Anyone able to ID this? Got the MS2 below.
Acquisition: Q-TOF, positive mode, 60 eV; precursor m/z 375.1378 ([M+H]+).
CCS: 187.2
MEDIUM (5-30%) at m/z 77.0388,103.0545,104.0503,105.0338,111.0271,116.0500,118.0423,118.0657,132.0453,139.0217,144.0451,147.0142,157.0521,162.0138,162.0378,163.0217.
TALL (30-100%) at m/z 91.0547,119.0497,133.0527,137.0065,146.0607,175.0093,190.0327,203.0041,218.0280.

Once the [M+H]+ adduct is accounted for, M = 375.1378 - 1.0073 = 374.1305 Da.
How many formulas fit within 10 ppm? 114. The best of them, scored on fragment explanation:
C12H22N8O2S2 -0.5 ppm, 75%
C19H22N2O4S +1.3 ppm, 94%
C16H23FN2O5S -1.7 ppm, 75%
C11H18N8O7 +1.8 ppm, 87%
C17H24F2N2OS2 +1.9 ppm, 76%
Fragments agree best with C19H22N2O4S, which has 10 rings plus double bonds and a +1.3 ppm error.
Annotated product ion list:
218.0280 C11H8NO2S+, loss of C8H15NO2
190.0327 C10H8NOS+, loss of C9H15NO3
175.0093 C9H5NOS+, loss of C10H18NO3
146.0607 C9H8NO+, loss of C10H15NO3S
91.0547 C7H7+, loss of C12H16N2O4S
The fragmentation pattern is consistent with COc1ccccc1-c1nc(C(=O)N2CCCC(CCC(=O)O)C2)cs1, formula C19H22N2O4S.
Heads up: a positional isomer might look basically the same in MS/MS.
